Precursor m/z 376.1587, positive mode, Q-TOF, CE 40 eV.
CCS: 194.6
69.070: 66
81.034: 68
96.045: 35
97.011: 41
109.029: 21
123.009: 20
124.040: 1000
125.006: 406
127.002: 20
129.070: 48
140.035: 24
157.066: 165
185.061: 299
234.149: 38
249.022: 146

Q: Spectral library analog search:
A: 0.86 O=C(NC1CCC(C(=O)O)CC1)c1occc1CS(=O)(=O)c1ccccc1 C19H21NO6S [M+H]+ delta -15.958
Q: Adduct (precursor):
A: [M+H]+
Q: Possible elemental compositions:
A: C20H25NO4S (+2.7 ppm), C18H22FN5OS (-4.0 ppm), C19H28Cl2FNO (-4.7 ppm), C10H27Cl2N9S (+7.2 ppm), C16H18F5N5 (+8.5 ppm); 84 CHNOPSFCl formulas within 10 ppm
Q: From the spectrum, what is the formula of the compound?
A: C20H25NO4S
Q: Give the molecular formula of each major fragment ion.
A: 249.022 C12H9O4S+, 234.149 C14H20NO2+, 125.006 C6H5OS+, 124.040 C6H6NO2+, 97.011 C5H5S+, 96.045 C5H6NO+, 81.034 C5H5O+, 69.070 C5H9+
Q: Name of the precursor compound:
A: 3-[(benzenesulfonyl)methyl]-N-cyclooctylfuran-2-carboxamide
Q: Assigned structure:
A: O=C(NC1CCCCCCC1)c1occc1CS(=O)(=O)c1ccccc1
